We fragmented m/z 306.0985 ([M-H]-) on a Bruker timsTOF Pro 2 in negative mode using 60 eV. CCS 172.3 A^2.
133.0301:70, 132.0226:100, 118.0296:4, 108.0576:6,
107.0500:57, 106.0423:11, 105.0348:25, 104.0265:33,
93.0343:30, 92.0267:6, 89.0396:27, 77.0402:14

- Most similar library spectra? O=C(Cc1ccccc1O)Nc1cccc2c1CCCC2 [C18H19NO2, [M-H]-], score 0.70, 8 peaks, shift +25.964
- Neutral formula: C15H17NO6
- What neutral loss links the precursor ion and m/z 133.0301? C7H11NO4
- Identified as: 2-{4-[2-(1,3-dioxaindan-5-yl)acetyl]morpholin-2-yl}acetic acid
- Structure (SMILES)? C(=O)(O)CC1CN(C(=O)Cc2ccc3c(c2)OCO3)CCO1
